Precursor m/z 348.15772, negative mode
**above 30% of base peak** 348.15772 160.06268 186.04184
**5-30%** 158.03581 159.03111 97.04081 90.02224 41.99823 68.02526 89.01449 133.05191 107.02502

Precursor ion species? [M-H]-. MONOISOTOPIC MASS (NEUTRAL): 349.1651. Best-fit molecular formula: C18H19N7O. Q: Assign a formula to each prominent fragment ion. 186.04184 C8H4N5O-; 160.06268 C7H6N5-; 97.04081 C4H5N2O-. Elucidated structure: O=C(Nc1ccc(-n2nccn2)nc1)N1CCC(c2cccnc2)CC1. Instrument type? Orbitrap ID-X, MSn scans merged into one pseudo-MS2. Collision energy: stepped or merged NCE 20/40/45/60.
